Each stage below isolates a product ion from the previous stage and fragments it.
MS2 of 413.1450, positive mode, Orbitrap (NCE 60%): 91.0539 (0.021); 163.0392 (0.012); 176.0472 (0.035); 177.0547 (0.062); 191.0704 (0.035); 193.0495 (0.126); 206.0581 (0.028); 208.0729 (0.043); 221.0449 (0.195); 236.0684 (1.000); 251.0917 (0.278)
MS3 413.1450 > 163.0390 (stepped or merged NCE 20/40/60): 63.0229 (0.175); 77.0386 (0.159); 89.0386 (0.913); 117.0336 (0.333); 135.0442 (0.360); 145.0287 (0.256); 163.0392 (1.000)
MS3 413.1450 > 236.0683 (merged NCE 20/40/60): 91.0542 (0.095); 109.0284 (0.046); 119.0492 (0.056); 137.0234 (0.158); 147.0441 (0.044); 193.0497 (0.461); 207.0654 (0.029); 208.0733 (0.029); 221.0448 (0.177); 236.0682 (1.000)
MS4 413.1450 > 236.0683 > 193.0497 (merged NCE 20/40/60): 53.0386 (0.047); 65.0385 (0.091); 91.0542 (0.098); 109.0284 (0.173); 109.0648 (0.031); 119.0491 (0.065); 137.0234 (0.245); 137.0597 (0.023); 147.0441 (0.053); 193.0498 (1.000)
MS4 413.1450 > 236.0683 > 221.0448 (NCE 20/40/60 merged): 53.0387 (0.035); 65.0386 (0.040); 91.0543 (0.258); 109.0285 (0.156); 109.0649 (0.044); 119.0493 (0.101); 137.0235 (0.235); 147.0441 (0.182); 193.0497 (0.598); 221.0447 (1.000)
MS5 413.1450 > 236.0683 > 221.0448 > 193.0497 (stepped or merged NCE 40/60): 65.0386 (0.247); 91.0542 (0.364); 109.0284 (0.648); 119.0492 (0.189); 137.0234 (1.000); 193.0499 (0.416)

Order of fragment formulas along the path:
C19H25O10+ -(C7H13O5)-> C12H12O5+ -(C2H3O)-> C10H9O4+
C19H25O10+ -(C7H13O5)-> C12H12O5+ -(CH3)-> C11H9O5+ -(CO)-> C10H9O4+
Which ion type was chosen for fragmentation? [M+H]+
Molecular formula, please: C19H24O10
Which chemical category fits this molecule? Phenylpropanoids and polyketides > Coumarins and derivatives > Coumarin glycosides
2D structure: COc1cc(C)c2c(OC)c(C)c(=O)oc2c1OC1OC(CO)C(O)C(O)C1O
